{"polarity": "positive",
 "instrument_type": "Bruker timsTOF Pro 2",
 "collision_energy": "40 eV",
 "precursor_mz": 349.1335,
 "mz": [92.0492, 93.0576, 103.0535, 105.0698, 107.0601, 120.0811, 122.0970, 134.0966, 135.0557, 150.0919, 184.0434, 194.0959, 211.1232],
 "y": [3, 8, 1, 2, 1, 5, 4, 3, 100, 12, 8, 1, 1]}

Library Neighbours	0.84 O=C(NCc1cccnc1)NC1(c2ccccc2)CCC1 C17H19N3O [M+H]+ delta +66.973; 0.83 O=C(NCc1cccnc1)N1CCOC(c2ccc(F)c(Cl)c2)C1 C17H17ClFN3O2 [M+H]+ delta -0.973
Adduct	[M+H]+
Candidate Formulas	C24H16N2O (-0.1 ppm), C11H24O12 (-1.6 ppm), C16H20N4O3S (+1.8 ppm), C10H21N8O2PS (+4.7 ppm); 88 CHNOPSFCl formulas within 10 ppm
Formula	C16H20N4O3S
Fragments	184.0434 C8H10NO2S+, 135.0557 C7H7N2O+, 134.0966 C9H12N+, 93.0576 C6H7N+
Name	1-methyl-3-[(pyridin-3-yl)methyl]-1-[1-(4-sulfamoylphenyl)ethyl]urea
Smiles	CC(c1ccc(S(N)(=O)=O)cc1)N(C)C(=O)NCc1cccnc1
